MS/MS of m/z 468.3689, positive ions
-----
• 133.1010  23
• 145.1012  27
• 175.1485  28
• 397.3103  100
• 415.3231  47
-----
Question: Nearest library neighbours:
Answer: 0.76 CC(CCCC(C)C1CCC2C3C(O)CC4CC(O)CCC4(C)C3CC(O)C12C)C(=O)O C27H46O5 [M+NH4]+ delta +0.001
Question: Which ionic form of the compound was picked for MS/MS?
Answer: [M+NH4]+
Question: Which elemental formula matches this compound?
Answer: C27H46O5
Question: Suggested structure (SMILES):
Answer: CCC1C(O)C2C(CC(O)C3(C)C(C(C)CC(C)C(=O)O)CCC23)C2(C)CCC(O)CC12
Question: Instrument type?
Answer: Orbitrap ID-X
Question: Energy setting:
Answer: merged NCE 15/20/60
